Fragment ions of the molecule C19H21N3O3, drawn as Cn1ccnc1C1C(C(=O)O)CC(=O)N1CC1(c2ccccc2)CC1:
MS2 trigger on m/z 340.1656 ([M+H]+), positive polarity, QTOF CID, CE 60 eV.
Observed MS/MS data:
77.039 ... 20 (C6H5+)
83.061 ... 71 (C4H7N2+)
91.054 ... 100 (C7H7+)
103.054 ... 64 (C8H7+)
116.062 ... 24 (C9H8+)
119.061 ... 33 (C7H7N2+)
120.068 ... 30 (C7H8N2+)
121.076 ... 86 (C7H9N2+)
Collision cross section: 175.2
